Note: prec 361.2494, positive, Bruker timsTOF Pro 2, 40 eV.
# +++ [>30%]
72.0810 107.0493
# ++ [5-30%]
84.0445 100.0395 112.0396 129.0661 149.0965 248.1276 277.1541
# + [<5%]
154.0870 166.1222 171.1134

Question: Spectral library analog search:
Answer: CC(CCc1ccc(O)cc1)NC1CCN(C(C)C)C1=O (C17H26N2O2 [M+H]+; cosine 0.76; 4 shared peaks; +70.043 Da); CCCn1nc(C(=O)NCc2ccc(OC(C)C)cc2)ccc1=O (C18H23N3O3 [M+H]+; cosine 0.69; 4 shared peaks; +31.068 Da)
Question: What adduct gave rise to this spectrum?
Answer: [M+H]+
Question: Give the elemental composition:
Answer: C21H32N2O3
Question: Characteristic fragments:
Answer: 107.0493 = hydroxybenzyl
Question: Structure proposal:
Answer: C1(C(=O)NC(C)CCc2ccc(OC(C)C)cc2)CC(=O)N(C(C)C)C1
